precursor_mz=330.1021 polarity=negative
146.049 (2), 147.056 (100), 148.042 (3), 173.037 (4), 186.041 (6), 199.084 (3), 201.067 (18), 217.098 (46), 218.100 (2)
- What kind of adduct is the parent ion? [M-H]-
- If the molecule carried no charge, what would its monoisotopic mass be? 331.1088
- Elemental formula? C17H18ClN3O2
- Peak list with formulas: 217.098 C12H13N2O2-; 201.067 C11H9N2O2-; 147.056 C8H7N2O-
- Functional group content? amide, benzene ring, pyridine, aryl chloride
- Translate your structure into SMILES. Cc1ccc(NC(=O)C(C)C)cc1NC(=O)c1ccncc1Cl
- Instrument: Bruker timsTOF Pro 2
- Energy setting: 60 eV
- CCS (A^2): 182.7
